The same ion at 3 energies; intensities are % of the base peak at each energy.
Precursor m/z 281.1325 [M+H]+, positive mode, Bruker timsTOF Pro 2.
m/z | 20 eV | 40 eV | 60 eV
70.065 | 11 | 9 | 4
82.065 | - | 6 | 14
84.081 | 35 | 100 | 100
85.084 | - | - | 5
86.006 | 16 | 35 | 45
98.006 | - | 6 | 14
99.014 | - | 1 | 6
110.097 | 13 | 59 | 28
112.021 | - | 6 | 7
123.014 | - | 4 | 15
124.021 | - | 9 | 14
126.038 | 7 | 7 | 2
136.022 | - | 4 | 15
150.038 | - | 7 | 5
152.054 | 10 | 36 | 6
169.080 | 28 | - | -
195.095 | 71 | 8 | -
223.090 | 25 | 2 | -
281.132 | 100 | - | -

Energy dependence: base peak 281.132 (C14H21N2O2S+) at low CE -> 84.081 (C5H10N+) at high CE.
FRAGMENTS	223.090 C11H15N2OS+, 195.095 C10H15N2S+, 169.080 C8H13N2S+, 152.054 C8H10NS+, 136.022 C7H6NS+, 124.021 C6H6NS+, 123.014 C6H5NS+, 110.097 C7H12N+
FORMULA	C14H20N2O2S
NAME	2-(prop-2-en-1-yloxy)-1-[2-(1,3-thiazol-2-yl)piperidin-1-yl]propan-1-one
SMILES	C1CCN(C(=O)C(C)OCC=C)C(c2nccs2)C1
